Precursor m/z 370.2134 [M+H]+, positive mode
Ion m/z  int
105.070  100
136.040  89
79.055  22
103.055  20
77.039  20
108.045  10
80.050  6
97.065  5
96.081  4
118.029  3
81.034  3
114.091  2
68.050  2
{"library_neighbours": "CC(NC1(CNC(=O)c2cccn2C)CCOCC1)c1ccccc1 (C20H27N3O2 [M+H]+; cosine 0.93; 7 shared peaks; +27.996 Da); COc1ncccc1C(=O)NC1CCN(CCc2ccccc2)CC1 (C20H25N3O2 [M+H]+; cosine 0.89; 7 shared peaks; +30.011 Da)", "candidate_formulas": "C21H27N3O3 (+2.4 ppm), C16H33FNO5P (-5.2 ppm), C15H32FN3O4S (-9.8 ppm); 44 CHNOPSFCl formulas within 10 ppm", "formula": "C21H27N3O3", "fragments": "136.040 C7H6NO2+, 105.070 C8H9+, 79.055 C6H7+", "smiles": "Cc1cc(=O)[nH]cc1C(=O)NCC1(NC(C)c2ccccc2)CCOCC1", "name": "4-methyl-6-oxo-N-({4-[(1-phenylethyl)amino]oxan-4-yl}methyl)-1,6-dihydropyridine-3-carboxamide", "instrument": "Bruker timsTOF Pro 2", "collision_energy": "60 eV", "ccs": "192.2"}
